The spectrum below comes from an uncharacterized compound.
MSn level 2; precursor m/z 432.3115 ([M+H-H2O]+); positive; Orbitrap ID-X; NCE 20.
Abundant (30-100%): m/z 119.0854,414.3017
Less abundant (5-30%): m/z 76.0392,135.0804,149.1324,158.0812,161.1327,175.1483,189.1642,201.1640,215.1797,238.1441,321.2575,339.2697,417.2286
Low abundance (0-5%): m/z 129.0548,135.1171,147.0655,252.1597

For [M+H-H2O]+ the neutral molecule weighs 432.3115 + 17.0033 = 449.3148.
15 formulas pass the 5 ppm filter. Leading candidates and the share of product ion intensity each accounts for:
C19H43N7O3S 0.0 ppm, 82%
C26H43NO5 +1.5 ppm, 95%
C20H44N5O4P +3.8 ppm, 79%
C24H40FN5O2 -4.0 ppm, 80%
Peak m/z 129.0548 is consistent with C6H9O3+, a subformula of C26H43NO5 but not of C19H43N7O3S.
Fragments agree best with C26H43NO5, which has 6 rings plus double bonds and a +1.5 ppm error.
Observed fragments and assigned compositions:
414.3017 C26H40NO3+, loss of water (H2O)
339.2697 C24H35O+, loss of C2H7NO3
201.1640 C15H21+, loss of C11H21NO4
158.0812 C7H12NO3+, loss of C19H30O
135.0804 C9H11O+, loss of C17H31NO3
119.0854 C9H11+, loss of C17H31NO4
76.0392 C2H6NO2+, loss of C24H36O2
Which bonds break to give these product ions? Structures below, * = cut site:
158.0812 *C(C)CCC(=O)NCC(=O)O
76.0392 *NCC(=O)O
So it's CC(CCC(=O)NCC(=O)O)C1CCC2C3C(O)CC4CC(O)CCC4(C)C3CCC12C, which fits C26H43NO5.
Natural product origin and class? Terpenoids / Steroids
Dominant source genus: Homo
